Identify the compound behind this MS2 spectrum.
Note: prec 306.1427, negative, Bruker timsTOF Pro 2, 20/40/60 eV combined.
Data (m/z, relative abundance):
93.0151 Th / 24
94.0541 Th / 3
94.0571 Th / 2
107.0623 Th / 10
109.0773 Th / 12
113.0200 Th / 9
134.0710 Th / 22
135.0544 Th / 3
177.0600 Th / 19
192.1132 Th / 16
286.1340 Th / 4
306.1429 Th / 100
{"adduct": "[M-H]-", "formula": "C16H19F2N3O", "name": "N-[1-(2,5-difluorophenyl)propyl]-2-(3,5-dimethyl-1H-pyrazol-4-yl)acetamide", "smiles": "CCC(NC(=O)Cc1c(C)n[nH]c1C)c1cc(F)ccc1F"}
